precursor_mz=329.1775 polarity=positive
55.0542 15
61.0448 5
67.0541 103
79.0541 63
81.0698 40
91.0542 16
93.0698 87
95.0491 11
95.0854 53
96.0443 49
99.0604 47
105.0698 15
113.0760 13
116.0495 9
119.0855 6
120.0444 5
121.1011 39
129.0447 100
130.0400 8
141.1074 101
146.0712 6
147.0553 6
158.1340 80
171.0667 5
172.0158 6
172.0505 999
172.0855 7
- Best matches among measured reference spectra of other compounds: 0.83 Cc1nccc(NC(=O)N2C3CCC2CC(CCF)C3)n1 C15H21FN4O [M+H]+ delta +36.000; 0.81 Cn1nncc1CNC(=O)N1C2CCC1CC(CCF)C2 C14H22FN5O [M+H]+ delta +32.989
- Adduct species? [M+H]+
- Identify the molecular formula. C18H21FN4O
- Interpreted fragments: 172.0505 C9H6N3O+, 158.1340 C9H17FN+, 141.1074 C9H14F+, 129.0447 C8H5N2+, 95.0854 C7H11+, 93.0698 C7H9+, 79.0541 C6H7+, 67.0541 C5H7+
- What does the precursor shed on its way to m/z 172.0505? C9H16FN
- Structural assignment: O=C(Nc1cc2ccccc2nn1)N1C2CCC1CC(CCF)C2
- Exam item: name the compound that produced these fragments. N-(cinnolin-3-yl)-3-(2-fluoroethyl)-8-azabicyclo[3.2.1]octane-8-carboxamide
- Instrument: Orbitrap ID-X
- Which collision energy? 60% (normalized)
